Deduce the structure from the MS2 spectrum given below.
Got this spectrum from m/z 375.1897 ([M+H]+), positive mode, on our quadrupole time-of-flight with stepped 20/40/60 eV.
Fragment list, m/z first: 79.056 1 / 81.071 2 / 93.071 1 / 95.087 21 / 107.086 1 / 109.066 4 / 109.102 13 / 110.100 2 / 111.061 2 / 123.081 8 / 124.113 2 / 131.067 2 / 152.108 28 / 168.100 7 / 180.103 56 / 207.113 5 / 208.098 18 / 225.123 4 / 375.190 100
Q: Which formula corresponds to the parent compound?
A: C18H25F3N2O3
Q: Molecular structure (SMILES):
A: O=C(CN1C(=O)CC2(CCCCC2)C1=O)NC1CCCC(C(F)(F)F)C1
Q: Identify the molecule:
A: 2-{1,3-dioxo-2-azaspiro[4.5]decan-2-yl}-N-[3-(trifluoromethyl)cyclohexyl]acetamide
